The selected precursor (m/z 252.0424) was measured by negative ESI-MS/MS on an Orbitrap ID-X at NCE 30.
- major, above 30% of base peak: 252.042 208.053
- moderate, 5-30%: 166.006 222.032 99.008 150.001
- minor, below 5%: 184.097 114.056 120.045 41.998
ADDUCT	[M-H]-
NEUTRAL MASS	253.0506
FORMULA	C12H12ClNO3
FRAGMENTS	222.032 C11H9ClNO2-; 208.053 C11H11ClNO-; 166.006 C8H5ClNO-; 99.008 C4H3O3-
SMILES	c1cccc(CN2CC(C(=O)O)CC2=O)c1Cl
